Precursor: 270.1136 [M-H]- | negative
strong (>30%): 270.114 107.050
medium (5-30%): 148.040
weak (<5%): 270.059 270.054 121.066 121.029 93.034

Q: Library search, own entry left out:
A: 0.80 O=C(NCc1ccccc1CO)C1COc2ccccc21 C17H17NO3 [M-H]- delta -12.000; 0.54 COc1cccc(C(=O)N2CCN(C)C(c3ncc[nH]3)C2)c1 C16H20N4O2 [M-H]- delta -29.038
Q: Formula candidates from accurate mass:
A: C16H17NO3 (+0.1 ppm), C7H19FN5O3P (-0.3 ppm), C9H17N7OS (-2.4 ppm); 13 CHNOPSFCl formulas within 5 ppm
Q: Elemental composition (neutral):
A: C16H17NO3
Q: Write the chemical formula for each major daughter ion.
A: 148.040 C8H6NO2-, 107.050 C7H7O-
Q: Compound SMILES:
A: COc1cccc(CNC(=O)Cc2cccc(O)c2)c1
Q: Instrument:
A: Orbitrap ID-X
Q: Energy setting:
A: 20% (normalized)
